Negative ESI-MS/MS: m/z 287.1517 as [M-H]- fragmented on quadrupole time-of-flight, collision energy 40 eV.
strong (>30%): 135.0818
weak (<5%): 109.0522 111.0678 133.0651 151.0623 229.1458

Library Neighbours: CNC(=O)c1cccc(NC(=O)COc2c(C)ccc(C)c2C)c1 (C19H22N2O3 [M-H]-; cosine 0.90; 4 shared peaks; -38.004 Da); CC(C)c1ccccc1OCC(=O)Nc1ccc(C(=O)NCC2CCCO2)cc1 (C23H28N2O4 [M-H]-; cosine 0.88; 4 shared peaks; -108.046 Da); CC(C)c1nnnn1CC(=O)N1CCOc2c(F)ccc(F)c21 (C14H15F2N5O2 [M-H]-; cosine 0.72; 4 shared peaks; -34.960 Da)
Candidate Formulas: C15H20N4O2 (+1.2 ppm), C12H21FN4O3 (-2.7 ppm), C10H21ClN8 (+4.2 ppm), C14H24O6 (+5.9 ppm), C9H22F2N4O4 (-6.7 ppm); 15 CHNOPSFCl formulas within 10 ppm
Formula: C15H20N4O2
Fragments: 151.0623 C6H7N4O-, 135.0818 C9H11O-, 109.0522 C4H5N4-
Smiles: Cc1nc(NC(=O)COc2c(C)cc(C)cc2C)n(C)n1
